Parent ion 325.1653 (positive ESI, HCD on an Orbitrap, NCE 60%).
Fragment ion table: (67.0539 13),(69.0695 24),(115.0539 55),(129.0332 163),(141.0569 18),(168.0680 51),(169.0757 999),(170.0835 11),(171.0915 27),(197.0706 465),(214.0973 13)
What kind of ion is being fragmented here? [M+H]+
Molecular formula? C18H20N4O2
Propose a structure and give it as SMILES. c1cc(C)nnc1-c1ccc(C(=O)NC2CCC(C(N)=O)C2)cc1
